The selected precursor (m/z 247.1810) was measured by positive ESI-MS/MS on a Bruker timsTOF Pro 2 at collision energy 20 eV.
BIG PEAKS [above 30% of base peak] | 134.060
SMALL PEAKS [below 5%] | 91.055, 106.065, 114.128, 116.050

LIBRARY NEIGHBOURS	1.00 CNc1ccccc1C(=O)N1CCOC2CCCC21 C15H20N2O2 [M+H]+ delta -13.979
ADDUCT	[M+H]+
CANDIDATE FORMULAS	C15H22N2O (+2.1 ppm), C12H23FN2O2 (-2.6 ppm), C13H27O2P (-4.6 ppm), C8H19FN8 (+8.3 ppm); 5 CHNOPSFCl formulas within 10 ppm
FORMULA	C15H22N2O
SMILES	c1(NC)ccccc1C(=O)N1CCC(C)CC1C
NAME	rac-2-[(2R,4R)-2,4-dimethylpiperidine-1-carbonyl]-N-methylaniline
